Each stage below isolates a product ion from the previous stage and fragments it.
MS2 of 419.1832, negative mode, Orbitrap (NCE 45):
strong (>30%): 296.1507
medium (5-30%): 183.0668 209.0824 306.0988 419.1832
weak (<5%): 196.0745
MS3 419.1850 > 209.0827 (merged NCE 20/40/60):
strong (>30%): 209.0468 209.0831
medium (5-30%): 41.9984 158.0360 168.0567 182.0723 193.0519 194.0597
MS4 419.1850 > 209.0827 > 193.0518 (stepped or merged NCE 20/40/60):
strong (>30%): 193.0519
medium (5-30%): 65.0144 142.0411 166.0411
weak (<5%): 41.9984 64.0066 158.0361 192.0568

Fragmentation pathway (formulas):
C22H23N6O3- -(C10H14N2O3)-> C12H9N4- -(CH4)-> C11H5N4-
Ion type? [M-H]-
Provide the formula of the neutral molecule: C22H24N6O3
Proposed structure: Nc1c(C(=O)NCc2ccco2)c2nc3ccccc3nc2n1CCN1CCOCC1
